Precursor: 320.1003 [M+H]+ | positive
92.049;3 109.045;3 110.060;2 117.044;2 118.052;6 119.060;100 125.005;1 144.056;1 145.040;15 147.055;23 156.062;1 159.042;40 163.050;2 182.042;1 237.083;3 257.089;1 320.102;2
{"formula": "C16H12F3N3O", "smiles": "O=C(NCc1cccc(C(F)(F)F)c1)c1c[nH]c2ncccc12", "name": "N-{[3-(TRIFLUOROMETHYL)PHENYL]METHYL}-1H-PYRROLO[2,3-B]PYRIDINE-3-CARBOXAMIDE", "instrument": "Orbitrap ID-X", "collision_energy": "NCE 60"}
